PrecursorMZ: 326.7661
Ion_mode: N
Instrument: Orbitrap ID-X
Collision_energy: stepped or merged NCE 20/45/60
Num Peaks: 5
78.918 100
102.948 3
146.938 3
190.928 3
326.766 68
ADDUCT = [M-H]-
NEUTRAL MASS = 327.7734
FORMULA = C6H3Br3O
CLASS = Benzenoids / Phenols
SMILES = Oc1c(Br)cc(Br)cc1Br
NAME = 2,4,6-tribromophenol
